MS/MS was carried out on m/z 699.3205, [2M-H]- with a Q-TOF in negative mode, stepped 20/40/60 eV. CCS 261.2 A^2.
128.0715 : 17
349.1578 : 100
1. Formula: C18H23FN2O4
2. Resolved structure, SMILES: C(=O)(O)C1CCN(C(=O)CN(C)C(=O)c2cc(C)c(F)c(C)c2)CC1
3. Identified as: 1-{2-[1-(4-fluoro-3,5-dimethylphenyl)-N-methylformamido]acetyl}piperidine-4-carboxylic acid
